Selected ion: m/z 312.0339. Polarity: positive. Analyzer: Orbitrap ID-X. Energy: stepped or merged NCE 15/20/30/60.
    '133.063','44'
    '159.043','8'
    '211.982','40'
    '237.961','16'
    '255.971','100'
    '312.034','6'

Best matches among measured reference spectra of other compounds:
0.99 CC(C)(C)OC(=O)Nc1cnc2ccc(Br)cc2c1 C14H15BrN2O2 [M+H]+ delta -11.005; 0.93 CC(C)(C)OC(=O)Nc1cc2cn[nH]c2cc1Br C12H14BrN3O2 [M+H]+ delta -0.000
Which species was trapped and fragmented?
[M+H]+
So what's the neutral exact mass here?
311.0269
Formula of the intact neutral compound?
C12H14BrN3O2
What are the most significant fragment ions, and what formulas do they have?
255.971 C8H7BrN3O2+; 237.961 C8H5BrN3O+; 211.982 C7H7BrN3+; 159.043 C8H5N3O+; 133.063 C7H7N3+
Unsaturation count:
7
Translate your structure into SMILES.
n1cc(Br)n2cc(NC(=O)OC(C)(C)C)ccc12
